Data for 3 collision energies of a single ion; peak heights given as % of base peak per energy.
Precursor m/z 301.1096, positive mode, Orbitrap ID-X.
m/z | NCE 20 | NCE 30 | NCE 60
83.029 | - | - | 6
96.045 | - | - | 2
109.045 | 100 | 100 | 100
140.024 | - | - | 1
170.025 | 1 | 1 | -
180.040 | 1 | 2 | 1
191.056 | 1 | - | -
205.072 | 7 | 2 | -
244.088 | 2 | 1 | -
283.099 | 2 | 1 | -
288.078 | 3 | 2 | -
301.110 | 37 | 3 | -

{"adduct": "[M+H]+", "fragments": "109.045 C7H6F+", "formula": "C15H13FN4O2", "smiles": "CN(Cc1ccccc1F)C(=O)c1cccn2c(=O)[nH]nc12"}
